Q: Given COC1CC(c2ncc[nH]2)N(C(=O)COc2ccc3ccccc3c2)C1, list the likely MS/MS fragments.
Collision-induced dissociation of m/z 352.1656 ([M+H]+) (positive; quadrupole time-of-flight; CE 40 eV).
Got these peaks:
# abundant, 30-100%
119.061 [C7H7N2+]
# less abundant, 5-30%
157.065 [C11H9O+] 95.061 [C5H7N2+] 129.070 [C10H9+] 82.053 [C4H6N2+] 127.054 [C10H7+]
# low abundance, 0-5%
169.065 [C12H9O+] 84.045 [C4H6NO+] 208.109 [C10H14N3O2+] 86.060 [C4H8NO+] 78.034 [C5H4N+] 69.045 [C3H5N2+] 100.076 [C5H10NO+] 166.098 [C8H12N3O+] 115.061 [C5H9NO2+]
CCS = 177.4
